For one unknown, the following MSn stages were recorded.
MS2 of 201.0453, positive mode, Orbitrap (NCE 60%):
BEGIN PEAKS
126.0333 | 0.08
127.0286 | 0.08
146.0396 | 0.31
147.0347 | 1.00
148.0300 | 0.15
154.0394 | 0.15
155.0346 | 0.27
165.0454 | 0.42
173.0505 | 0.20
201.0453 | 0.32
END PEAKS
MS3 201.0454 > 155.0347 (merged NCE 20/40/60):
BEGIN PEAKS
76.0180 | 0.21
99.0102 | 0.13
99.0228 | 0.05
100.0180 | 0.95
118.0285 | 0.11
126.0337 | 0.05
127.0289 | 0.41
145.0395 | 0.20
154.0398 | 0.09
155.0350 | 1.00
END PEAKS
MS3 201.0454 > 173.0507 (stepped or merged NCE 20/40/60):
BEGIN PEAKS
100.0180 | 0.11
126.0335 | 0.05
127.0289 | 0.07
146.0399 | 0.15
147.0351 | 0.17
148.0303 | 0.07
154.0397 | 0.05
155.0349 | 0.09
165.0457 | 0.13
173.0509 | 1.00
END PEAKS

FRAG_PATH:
C11H6FN2O+ -(CO)-> C10H6FN2+
Precursor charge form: [M+H-H2O]+
Empirical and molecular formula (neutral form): C11H7FN2O2
Assigned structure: O=C(O)c1c(F)cccc1-c1ncccn1
